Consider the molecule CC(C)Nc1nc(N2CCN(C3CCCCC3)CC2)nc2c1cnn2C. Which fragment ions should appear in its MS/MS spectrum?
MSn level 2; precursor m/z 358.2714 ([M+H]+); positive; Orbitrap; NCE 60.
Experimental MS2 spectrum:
**+++ (30-100%)** 191.1036 [C8H11N6+], 233.1508 [C11H17N6+]
**++ (5-30%)** 44.0493 [C2H6N+], 55.0540 [C4H7+], 126.1273 [C8H16N+], 217.1197 [C10H13N6+], 219.1352 [C10H15N6+], 261.1820 [C13H21N6+]
